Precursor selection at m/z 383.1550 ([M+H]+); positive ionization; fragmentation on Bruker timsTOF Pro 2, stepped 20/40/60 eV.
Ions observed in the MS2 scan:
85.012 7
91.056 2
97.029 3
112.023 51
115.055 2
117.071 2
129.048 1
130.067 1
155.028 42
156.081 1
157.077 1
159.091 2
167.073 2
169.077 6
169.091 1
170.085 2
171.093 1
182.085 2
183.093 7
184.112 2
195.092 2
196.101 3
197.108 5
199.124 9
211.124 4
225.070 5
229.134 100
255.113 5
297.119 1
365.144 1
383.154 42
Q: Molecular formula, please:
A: C20H22N4O2S
Q: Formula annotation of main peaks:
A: 255.113 C15H15N2O2+; 229.134 C14H17N2O+; 199.124 C13H15N2+; 197.108 C13H13N2+; 183.093 C12H11N2+; 169.077 C11H9N2+; 155.028 C6H7N2OS+; 112.023 C5H6NS+
Q: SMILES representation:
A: Cc1ccccc1-n1nccc1C1OCCC1C(=O)NCCc1cscn1
